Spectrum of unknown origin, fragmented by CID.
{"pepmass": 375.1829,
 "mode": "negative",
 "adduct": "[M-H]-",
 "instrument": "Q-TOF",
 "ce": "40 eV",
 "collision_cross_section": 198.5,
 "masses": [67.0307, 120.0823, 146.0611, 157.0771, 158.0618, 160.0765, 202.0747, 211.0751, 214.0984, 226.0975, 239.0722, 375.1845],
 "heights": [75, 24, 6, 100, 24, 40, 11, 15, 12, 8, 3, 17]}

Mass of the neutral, [M-H]- basis: 375.1829 + 1.0073 = 376.1902 Da
Taking C22H24N4O2 from the 68 candidates at 10 ppm (+0.7 ppm error, RDBE 13).
Fragment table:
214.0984 C12H12N3O-, loss of C10H11NO
202.0747 C11H10N2O2-, loss of C11H13N2
160.0765 C10H10NO-, loss of C12H13N3O
158.0618 C10H8NO-, loss of C12H15N3O
157.0771 C10H9N2-, loss of C12H14N2O2
120.0823 C8H10N-, loss of C14H13N3O2
67.0307 C3H3N2-, loss of C19H20N2O2
Conclusion: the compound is CCc1ccccc1NC(=O)CN(C)C(=O)c1ccc(Cn2cccn2)cc1, formula C22H24N4O2.
Remember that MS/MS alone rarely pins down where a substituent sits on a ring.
